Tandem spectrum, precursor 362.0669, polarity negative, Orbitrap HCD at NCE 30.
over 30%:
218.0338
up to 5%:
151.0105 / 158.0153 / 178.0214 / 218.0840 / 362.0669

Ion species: [M-H]-. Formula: C16H9F4N5O. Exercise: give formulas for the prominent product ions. 218.0338 C8H4F4N3-. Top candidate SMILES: N#Cc1ccc(NC(=O)c2cc3nc(C(F)F)cc(C(F)F)n3n2)cc1. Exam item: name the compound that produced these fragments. N-(4-cyanophenyl)-5,7-bis(difluoromethyl)pyrazolo[1,5-a]pyrimidine-2-carboxamide.
